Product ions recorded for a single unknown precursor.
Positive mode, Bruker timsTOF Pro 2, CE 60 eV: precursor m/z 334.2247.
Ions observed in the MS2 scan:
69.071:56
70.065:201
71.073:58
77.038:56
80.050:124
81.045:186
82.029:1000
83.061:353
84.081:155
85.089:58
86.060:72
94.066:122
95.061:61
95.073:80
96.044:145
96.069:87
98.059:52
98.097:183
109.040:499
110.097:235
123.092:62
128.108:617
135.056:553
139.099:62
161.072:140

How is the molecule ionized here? [M+H]+. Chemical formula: C17H27N5O2. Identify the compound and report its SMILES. CC1CN(Cc2cn(Cc3coc(C(C)(C)C)n3)nn2)CC(C)O1.
